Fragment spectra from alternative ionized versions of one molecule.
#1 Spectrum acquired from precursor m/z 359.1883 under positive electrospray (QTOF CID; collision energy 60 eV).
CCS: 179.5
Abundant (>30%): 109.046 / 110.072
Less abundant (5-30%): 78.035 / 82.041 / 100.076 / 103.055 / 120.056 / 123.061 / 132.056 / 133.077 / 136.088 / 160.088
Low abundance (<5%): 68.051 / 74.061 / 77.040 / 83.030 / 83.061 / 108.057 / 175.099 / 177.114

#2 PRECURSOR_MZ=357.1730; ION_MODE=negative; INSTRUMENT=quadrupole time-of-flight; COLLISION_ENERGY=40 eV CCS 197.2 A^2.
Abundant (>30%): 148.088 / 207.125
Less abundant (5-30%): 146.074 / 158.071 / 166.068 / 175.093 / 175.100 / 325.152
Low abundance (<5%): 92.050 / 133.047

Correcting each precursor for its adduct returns 358.1810 from 359.1883 as [M+H]+, 358.1803 from 357.1730 as [M-H]-.
{"formula": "C19H23FN4O2", "fragments": "from the [M-H]- precursor, 325.152 C18H18FN4O-, 207.125 C10H15N4O-, 166.068 C9H9FNO-, 148.088 C8H10N3-, 92.050 C6H6N-", "smiles": "C1(c2nc(C3CC3)n[nH]2)CC(OC)CN1C(=O)CCc1ccc(F)cc1"}
